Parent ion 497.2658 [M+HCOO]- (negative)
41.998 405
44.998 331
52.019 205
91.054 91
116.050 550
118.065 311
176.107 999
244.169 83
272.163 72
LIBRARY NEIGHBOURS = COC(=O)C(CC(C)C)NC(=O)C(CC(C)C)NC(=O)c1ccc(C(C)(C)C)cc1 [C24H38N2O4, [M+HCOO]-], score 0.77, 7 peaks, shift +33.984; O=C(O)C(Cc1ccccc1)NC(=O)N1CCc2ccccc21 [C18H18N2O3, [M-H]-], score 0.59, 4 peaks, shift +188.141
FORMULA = C27H36N2O4
FRAGMENTS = 52.019 C3H2N-, 44.998 CHO2-, 41.998 CNO-
DIAGNOSTIC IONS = 41.998 = cyanate
SMILES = COC(=O)C(Cc1ccccc1)NC(=O)C(CC(C)C)NC(=O)c1ccc(C(C)(C)C)cc1
INSTRUMENT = Orbitrap ID-X
COLLISION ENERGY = NCE 60%
